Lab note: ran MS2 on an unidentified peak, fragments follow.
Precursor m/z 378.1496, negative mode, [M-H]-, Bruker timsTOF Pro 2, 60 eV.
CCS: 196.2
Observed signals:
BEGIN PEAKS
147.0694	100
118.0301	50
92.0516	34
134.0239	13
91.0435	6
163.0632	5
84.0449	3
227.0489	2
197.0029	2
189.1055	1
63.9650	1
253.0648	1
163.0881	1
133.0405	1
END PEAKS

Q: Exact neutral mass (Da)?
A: 379.1566
Q: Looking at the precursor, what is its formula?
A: C18H24N3O4S-
Q: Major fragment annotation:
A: 147.0694 C9H9NO-; 118.0301 C7H4NO-; 92.0516 C6H6N-; 91.0435 C6H5N-; 84.0449 C4H6NO-
Q: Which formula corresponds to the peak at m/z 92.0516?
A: C6H6N-
Q: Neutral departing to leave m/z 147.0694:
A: C9H15N2O3S
Q: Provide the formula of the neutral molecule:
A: C18H25N3O4S
Q: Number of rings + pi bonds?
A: 8
Q: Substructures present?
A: amide, sulfonamide, benzene ring, piperidine
Q: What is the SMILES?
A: CCC(=O)Nc1ccc(S(=O)(=O)NC2CCN(C(=O)C3CC3)CC2)cc1
Q: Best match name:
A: N-{4-[(1-cyclopropanecarbonylpiperidin-4-yl)sulfamoyl]phenyl}propanamide
